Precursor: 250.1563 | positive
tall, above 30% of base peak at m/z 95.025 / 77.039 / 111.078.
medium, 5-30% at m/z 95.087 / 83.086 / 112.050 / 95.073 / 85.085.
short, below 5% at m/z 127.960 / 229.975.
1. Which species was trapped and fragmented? [M+H-H2O]+
2. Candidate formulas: C10H22FN3O4 (+0.6 ppm), C11H18FN7 (-4.4 ppm), C13H21N3O3 (+4.9 ppm); 11 CHNOPSFCl formulas within 10 ppm
3. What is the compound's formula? C13H21N3O3
4. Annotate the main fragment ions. 112.050 C4H6N3O+, 95.087 C7H11+, 95.073 C6H9N+, 95.025 C4H3N2O+, 83.086 C6H11+, 77.039 C6H5+
5. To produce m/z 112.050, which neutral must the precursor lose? C9H14O
6. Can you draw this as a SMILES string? CCOC1CC(O)(CNC(=O)c2cn[nH]c2)C1(C)C
7. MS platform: Bruker timsTOF Pro 2
8. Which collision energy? 40 eV
9. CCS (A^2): 157.3
